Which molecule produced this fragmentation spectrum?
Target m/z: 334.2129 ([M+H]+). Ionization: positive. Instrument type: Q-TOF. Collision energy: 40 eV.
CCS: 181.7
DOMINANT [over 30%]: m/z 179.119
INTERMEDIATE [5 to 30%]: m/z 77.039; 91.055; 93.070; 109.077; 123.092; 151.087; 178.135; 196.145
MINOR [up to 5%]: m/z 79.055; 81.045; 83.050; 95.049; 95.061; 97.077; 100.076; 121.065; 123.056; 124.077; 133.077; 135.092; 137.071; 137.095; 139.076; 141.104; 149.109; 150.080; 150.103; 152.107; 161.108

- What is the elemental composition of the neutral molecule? C18H27N3O3
- Annotated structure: CCn1cc(C2OCCCC2NC(=O)C2CC23CCOCC3)cn1
